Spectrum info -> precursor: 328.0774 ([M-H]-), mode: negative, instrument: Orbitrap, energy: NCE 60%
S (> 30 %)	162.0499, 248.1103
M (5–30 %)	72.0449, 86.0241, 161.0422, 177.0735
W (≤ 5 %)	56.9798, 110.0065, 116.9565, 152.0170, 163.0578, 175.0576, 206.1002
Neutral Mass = 329.0852
Formula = C15H20ClNO3S
Precursor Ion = C15H19ClNO3S-
Fragments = 248.1103 C14H18NOS-; 177.0735 C11H13S-; 162.0499 C10H10S-; 161.0422 C10H9S-; 86.0241 C3H4NO2-
Smiles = CC(=O)N(CC(=O)O)CC1(c2ccc(Cl)s2)CCCCC1
